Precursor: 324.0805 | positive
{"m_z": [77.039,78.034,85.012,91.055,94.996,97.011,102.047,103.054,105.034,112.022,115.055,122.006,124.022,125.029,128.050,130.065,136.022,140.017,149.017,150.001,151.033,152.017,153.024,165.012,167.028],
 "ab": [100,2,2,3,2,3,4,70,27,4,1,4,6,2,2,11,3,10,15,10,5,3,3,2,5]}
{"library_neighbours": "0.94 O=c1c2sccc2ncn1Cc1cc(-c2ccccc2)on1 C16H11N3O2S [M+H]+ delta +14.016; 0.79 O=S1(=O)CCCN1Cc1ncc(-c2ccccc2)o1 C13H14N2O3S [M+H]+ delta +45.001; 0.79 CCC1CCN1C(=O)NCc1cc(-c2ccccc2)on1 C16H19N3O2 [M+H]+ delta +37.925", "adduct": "[M+H]+", "formula": "C17H13N3O2S", "diagnostic_ions": "77.039 = phenyl", "groups": "benzene ring; thiophene; pyrimidine", "smiles": "c12scc(C)c1ncn(Cc1cc(-c3ccccc3)on1)c2=O", "instrument": "Bruker timsTOF Pro 2", "collision_energy": "60 eV", "ccs": "179.6"}
